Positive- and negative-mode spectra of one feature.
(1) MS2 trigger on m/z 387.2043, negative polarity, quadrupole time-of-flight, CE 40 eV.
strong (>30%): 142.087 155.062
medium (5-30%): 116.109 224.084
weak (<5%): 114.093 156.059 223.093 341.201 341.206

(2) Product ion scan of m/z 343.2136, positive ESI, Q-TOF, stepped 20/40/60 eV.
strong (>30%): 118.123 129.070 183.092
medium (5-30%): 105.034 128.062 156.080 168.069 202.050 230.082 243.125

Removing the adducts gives 342.2061 from 387.2043 as [M+HCOO]-, 342.2063 from 343.2136 as [M+H]+.
Which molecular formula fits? C19H26N4O2
Annotate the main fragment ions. from the [M+HCOO]- precursor, 224.084 C13H10N3O-; 155.062 C10H7N2-; 142.087 C7H12NO2-; 116.109 C6H14NO-; 114.093 C6H12NO-
Which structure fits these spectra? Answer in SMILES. CCCC(C)(CO)NC(=O)NC(C)c1ccc(-c2cncnc2)cc1
